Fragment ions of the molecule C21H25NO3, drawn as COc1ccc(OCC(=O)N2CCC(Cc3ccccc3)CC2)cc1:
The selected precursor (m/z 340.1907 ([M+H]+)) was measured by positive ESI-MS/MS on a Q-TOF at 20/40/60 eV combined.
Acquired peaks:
strong (>30%): 176.1443 [C12H18N+] 340.1916 [C21H26NO3+]
medium (5-30%): 84.0812 [C5H10N+] 91.0549 [C7H7+] 109.0659 [C7H9O+] 115.0550 [C9H7+] 126.0924 [C7H12NO+] 129.0708 [C10H9+] 130.0782 [C10H10+] 137.0607 [C8H9O2+] 160.1128 [C11H14N+] 174.1284 [C12H16N+]
CCS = 192.2
